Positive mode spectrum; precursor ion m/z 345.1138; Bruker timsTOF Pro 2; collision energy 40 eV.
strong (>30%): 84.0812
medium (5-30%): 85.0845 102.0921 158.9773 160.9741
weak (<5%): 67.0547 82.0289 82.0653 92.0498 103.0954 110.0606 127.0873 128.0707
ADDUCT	[M+H]+
NEUTRAL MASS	344.1058
PRECURSOR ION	C16H23Cl2N2O2+
FRAGMENTS	128.0707 C6H10NO2+, 110.0606 C6H8NO+, 102.0921 C5H12NO+, 84.0812 C5H10N+
DIAGNOSTIC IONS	84.0812 = tetrahydropyridinium (piperidine type)
FORMULA	C16H22Cl2N2O2
RDBE	6
GROUPS	alcohol, urea, benzene ring, piperidine, aryl chloride
SMILES	CC(C)(CNC(=O)N1CCCC(O)C1)c1ccc(Cl)c(Cl)c1
NAME	N-[2-(3,4-dichlorophenyl)-2-methylpropyl]-3-hydroxypiperidine-1-carboxamide
